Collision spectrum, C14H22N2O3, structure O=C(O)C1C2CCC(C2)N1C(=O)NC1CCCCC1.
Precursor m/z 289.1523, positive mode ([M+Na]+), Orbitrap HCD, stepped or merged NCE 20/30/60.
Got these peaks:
s [30-100%]: [289.152 / 164.068]
m [5-30%]: [118.063 / 190.047]
